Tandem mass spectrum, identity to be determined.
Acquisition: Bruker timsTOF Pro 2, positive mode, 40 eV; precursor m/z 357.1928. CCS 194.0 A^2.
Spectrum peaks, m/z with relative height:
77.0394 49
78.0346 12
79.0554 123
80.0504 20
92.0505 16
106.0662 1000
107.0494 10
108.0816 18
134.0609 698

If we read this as [M+H]+, the neutral should be 357.1928 - 1.0073 = 356.1855 Da.
Candidates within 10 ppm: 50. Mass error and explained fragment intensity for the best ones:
C12H24N10OS 0.0 ppm, 100%
C16H25FN4O4 -1.3 ppm, 100%
C19H24N4O3 +1.9 ppm, 100%
Tied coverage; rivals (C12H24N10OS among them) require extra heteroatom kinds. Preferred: C19H24N4O3, +1.9 ppm, RDBE 10.
Fragment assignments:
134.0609 C8H8NO+, loss of C11H17N3O2
106.0662 C7H8N+, loss of C12H17N3O3
79.0554 C6H7+, loss of C13H18N4O3
77.0394 C6H5+, loss of C13H20N4O3
Likely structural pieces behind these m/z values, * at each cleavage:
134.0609 *C(=O)c1cccn1C1CC1
106.0662 *c1cccn1C1CC1
The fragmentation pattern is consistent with O=C(NCC1CC(c2nc(C3CC3)no2)CC1O)c1cccn1C1CC1, formula C19H24N4O3.
